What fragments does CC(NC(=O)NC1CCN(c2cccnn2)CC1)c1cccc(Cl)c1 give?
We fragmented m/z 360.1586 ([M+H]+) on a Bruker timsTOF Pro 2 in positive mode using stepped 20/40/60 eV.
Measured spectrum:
HIGH, over 30%:
205.1086 [C10H13N4O+],108.0557 [C5H6N3+]
MID, 5 to 30%:
162.1028 [C9H12N3+],360.1590 [C18H23ClN5O+],134.0718 [C7H8N3+],139.0312 [C8H8Cl+],179.1293 [C9H15N4+],103.0544 [C8H7+]
LOW, up to 5%:
81.0452 [C4H5N2+],77.0388 [C6H5+]
Ion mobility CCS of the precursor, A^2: 263.8
